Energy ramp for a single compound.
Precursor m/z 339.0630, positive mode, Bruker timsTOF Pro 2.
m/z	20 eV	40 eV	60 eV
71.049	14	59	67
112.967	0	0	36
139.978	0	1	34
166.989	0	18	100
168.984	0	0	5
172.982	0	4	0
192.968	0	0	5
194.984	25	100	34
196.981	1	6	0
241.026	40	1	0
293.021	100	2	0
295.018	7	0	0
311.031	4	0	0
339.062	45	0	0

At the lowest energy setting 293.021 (C10H8F3N2O3S+) is the base peak; at the highest, 166.989 (C4H2F3N2S+) is.
adduct	[M+H]+
formula	C12H13F3N2O4S
smiles	CCOC(=O)c1nc(NC(=O)C2CCCO2)sc1C(F)(F)F
